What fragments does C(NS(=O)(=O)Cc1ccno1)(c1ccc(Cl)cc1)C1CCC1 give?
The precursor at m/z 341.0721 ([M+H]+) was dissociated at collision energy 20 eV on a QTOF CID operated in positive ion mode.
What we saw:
341.072 ... 9 (C15H18ClN2O3S+)
179.063 ... 100 (C11H12Cl+)
165.103 ... 5
163.018 ... 17
125.016 ... 52 (C7H6Cl+)
100.039 ... 2
83.037 ... 2 (C4H5NO+)
82.029 ... 4 (C4H4NO+)
67.054 ... 3 (C5H7+)
Collision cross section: 185.8
